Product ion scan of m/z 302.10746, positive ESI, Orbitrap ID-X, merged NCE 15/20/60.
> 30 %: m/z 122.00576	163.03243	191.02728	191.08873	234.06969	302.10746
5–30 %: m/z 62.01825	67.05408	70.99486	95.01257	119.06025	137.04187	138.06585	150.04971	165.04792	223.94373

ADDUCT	[M+H]+
FORMULA	C14H15N5OS
SMILES	Cc1nc(-n2cccc2)sc1C(=O)NCCn1cccn1
